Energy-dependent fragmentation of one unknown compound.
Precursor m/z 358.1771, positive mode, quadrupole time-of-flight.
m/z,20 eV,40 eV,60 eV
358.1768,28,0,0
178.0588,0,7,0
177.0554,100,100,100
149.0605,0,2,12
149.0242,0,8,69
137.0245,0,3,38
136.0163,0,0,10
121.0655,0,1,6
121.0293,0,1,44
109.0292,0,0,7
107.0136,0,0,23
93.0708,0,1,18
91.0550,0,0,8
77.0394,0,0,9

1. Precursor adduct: [M+H]+
2. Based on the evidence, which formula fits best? C19H23N3O4
3. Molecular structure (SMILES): C1CCOc2cc(C(=O)N3CCCC(c4nnc(C)o4)C3C)ccc2O1
